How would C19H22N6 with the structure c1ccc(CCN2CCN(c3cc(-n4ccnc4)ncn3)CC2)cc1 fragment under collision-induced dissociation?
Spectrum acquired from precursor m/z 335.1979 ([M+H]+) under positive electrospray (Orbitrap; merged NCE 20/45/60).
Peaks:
>30%: 105.070 [C8H9+] 188.093 [C9H10N5+] 335.198 [C19H23N6+] | 5-30%: 44.049 [C2H6N+] 69.045 [C3H5N2+] 79.054 [C6H7+] 103.054 [C8H7+] 118.040 [C6H4N3+] 144.056 [C8H6N3+] 161.082 [C8H9N4+] 174.077 [C8H8N5+] 176.106 [C9H12N4+] 214.109 [C11H12N5+] | <5%: 93.045 95.049 120.056 [C6H6N3+] 134.071 [C7H8N3+] 145.051 [C7H5N4+] 147.066 [C7H7N4+]
